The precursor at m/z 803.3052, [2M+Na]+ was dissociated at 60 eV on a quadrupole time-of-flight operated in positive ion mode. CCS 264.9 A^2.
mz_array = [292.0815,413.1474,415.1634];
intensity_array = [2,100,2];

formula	C23H22N2O4
fragments	413.1474 C23H22N2NaO4+
